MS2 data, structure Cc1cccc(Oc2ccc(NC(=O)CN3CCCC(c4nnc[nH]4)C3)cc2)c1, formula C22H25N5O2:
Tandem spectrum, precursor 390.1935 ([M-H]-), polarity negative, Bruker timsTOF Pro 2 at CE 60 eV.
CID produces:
STRONG [>30%]: [107.0377 [C4H3N4-]]
MEDIUM [5-30%]: [198.0928 [C13H12NO-],163.1004 [C8H11N4-],151.0988 [C7H11N4-],136.0883 [C7H10N3-],134.0723 [C7H8N3-],134.0259 [C7H4NO2-],122.0727 [C6H8N3-],121.0641,107.0489 [C7H7O-],94.0417 [C4H4N3-],81.0335 [C5H5O-]]
WEAK [<5%]: [255.1140 [C15H15N2O2-],148.0751,132.0564 [C7H6N3-],120.0554 [C6H6N3-],119.0363,108.0572 [C5H6N3-],106.0294 [C6H4NO-],68.0262 [C2H2N3-]]
Collision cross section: 205.8
